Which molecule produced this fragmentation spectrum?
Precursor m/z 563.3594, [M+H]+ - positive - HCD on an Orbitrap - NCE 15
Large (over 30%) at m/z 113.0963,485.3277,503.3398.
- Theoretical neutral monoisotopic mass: 562.3506
- Precursor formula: C32H51O8+
- Interpreted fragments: 503.3398 C30H47O6+, 485.3277 C30H45O5+, 113.0963 C7H13O+
- Note: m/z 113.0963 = C7H13O+
- What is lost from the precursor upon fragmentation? C2H4O2 (acetic acid) to 503.3398
- Which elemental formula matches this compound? C32H50O8
- How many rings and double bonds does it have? 8
- What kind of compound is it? Steroids and steroid derivatives / Cucurbitacins
- Predicted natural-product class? Terpenoids; Triterpenoids; Cucurbitane triterpenoids
- Functional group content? ester, ketone, alcohol, steroid-type tetracycle
- Propose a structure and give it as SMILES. CC(=O)OC(C)(C)CCC(=O)C(C)(O)C1C(O)CC2(C)C3CC=C4C(CC(O)C(O)C4(C)C)C3(C)C(=O)CC12C
- Title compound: Cucurbitacin IIa
